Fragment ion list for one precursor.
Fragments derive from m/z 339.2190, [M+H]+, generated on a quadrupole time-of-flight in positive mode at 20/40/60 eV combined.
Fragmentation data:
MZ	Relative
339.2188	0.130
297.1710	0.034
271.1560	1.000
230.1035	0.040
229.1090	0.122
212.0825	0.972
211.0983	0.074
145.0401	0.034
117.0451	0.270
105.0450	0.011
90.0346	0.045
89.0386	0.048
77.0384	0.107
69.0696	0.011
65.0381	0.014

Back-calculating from [M+H]+, 339.2190 - 1.0073 yields a neutral mass of 338.2117 Da.
Candidate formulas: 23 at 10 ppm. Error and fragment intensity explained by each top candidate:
C12H28ClFN8 +2.3 ppm, 81%
C20H26N4O +3.1 ppm, 92%
C10H24F2N10O +4.3 ppm, 83%
Selected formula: C20H26N4O (error +3.1 ppm, RDBE 10).
Fragment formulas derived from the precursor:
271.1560 C15H19N4O+, loss of C5H8
229.1090 C12H13N4O+, loss of C8H14
212.0825 C12H10N3O+, loss of C8H17N
211.0983 C12H11N4+, loss of C8H16O
77.0384 C6H5+, loss of C14H22N4O; phenyl
Interpreted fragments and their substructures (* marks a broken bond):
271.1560 *N(C(=O)c1nc(C2CC2)n(-c2ccccc2)n1)C(C)C
229.1090 *c1nc(C(=O)N(*)C(C)C)nn1-c1ccccc1
212.0825 *C(=O)c1nc(C2CC2)n(-c2ccccc2)n1
77.0384 *c1ccccc1
This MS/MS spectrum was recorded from C(C1CC1C)N(C(=O)c1nc(C2CC2)n(-c2ccccc2)n1)C(C)C, which has the formula C20H26N4O.
Remember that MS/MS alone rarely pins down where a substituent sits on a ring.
